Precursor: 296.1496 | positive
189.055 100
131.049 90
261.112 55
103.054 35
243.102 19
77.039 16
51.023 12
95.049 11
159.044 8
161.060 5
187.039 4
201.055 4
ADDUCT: [M+NH4]+
FORMULA: C15H18O5
FRAGMENTS: 261.112 C15H17O4+, 189.055 C11H9O3+, 131.049 C9H7O+
NP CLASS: Shikimates and Phenylpropanoids; Coumarins
GROUPS: alcohol, methoxy, benzene ring
SMILES: COc1ccc2ccc(=O)oc2c1CC(O)C(C)(C)O
NAME: Meranzin
INSTRUMENT: Orbitrap ID-X, MSn scans merged into one pseudo-MS2
COLLISION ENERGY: merged NCE 15/20/40/60
